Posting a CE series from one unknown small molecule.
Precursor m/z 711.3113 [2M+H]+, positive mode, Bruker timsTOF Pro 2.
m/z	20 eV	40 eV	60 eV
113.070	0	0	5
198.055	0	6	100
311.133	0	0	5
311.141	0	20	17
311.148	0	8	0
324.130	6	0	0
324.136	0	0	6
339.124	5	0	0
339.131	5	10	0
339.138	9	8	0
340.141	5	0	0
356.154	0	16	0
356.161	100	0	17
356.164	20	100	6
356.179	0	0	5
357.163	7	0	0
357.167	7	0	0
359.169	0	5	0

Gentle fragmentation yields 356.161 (C19H22N3O4+) as the main ion, while stronger fragmentation makes 198.055 (C12H8NO2+) the main ion.
What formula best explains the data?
C19H21N3O4
Putative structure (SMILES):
c1ccccc1Oc1ccc(C(=O)N2CCCC2(COC)C(N)=O)cn1
Title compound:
2-(methoxymethyl)-1-(6-phenoxypyridine-3-carbonyl)pyrrolidine-2-carboxamide
